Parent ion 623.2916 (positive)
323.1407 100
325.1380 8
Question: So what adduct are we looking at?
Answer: [2M+Na]+
Question: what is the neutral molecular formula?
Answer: C14H24N2O3S
Question: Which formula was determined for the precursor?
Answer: C28H48N4NaO6S2+
Question: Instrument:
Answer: Bruker timsTOF Pro 2
Question: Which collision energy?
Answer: stepped 20/40/60 eV
Question: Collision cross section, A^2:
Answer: 259.5
